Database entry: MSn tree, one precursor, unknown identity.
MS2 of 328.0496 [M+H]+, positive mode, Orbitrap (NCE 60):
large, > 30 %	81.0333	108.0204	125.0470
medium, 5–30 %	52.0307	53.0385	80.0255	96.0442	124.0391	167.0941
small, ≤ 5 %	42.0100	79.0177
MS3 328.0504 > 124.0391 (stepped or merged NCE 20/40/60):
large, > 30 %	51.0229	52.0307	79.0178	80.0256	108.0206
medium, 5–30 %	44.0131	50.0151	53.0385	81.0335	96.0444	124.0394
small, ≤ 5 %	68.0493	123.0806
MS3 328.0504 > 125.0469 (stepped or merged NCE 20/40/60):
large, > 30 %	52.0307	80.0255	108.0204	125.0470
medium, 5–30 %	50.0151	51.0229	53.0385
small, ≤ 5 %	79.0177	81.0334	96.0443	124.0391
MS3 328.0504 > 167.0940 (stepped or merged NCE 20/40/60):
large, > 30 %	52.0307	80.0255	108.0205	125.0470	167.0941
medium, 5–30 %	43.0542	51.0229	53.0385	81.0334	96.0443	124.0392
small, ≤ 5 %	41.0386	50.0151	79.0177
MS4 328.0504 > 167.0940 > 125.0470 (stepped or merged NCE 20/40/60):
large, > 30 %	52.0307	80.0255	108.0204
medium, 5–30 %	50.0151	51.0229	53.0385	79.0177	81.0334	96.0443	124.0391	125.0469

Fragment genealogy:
C15H16Cl2NO3+ -(C9H10Cl2O)-> C6H6NO2+
C15H16Cl2NO3+ -(C9H9Cl2O)-> C6H7NO2+
C15H16Cl2NO3+ -(C6H3Cl2O)-> C9H13NO2+ -(C3H6)-> C6H7NO2+
Molecular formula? C15H15Cl2NO3
Report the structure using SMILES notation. CC(C)NC(=O)c1ccc(COc2cc(Cl)ccc2Cl)o1
